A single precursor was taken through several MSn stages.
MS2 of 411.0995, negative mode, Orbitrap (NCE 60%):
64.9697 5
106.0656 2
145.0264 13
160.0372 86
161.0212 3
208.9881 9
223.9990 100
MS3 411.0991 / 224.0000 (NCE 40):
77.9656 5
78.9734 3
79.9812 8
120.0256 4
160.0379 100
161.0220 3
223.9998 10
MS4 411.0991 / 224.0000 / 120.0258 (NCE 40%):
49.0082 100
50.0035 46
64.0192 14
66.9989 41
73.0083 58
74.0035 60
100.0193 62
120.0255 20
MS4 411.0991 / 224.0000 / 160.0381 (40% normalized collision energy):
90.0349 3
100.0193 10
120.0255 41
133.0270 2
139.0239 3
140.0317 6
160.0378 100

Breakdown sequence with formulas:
C19H18F3N2O3S-, minus C12H13NO gives C7H5F3NO2S-
Q: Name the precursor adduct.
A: [M-H]-
Q: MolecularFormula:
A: C19H19F3N2O3S
Q: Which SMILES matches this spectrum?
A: Cc1ccc(N2CC(CNS(=O)(=O)c3cccc(C(F)(F)F)c3)CC2=O)cc1
